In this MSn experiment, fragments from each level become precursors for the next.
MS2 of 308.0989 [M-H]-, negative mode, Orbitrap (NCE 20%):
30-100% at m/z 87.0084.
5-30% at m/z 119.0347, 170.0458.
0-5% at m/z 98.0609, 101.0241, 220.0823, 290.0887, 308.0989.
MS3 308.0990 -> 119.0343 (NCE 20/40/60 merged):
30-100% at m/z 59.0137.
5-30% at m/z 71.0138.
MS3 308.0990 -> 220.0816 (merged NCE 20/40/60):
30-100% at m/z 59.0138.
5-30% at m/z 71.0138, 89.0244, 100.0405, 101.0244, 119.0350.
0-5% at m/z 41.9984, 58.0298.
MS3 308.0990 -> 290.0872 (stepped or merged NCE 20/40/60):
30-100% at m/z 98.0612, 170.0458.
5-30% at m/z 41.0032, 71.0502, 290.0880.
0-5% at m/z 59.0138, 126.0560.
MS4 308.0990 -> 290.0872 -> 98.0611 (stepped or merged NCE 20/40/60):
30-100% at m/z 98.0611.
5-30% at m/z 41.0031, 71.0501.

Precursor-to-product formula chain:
C11H18NO9- -(C7H11NO5)-> C4H7O4-
C11H18NO9- -(C3H4O3)-> C8H14NO6-
C11H18NO9- -(H2O)-> C11H16NO8- -(C6H8O7)-> C5H8NO-
Molecular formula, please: C11H19NO9. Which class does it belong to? Organooxygen compounds / Carbohydrates and carbohydrate conjugates. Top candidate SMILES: C(O)C(O)C(O)C1OC(O)(C(=O)O)CC(O)C1NC(C)=O. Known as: N-acetylneuraminic acid.
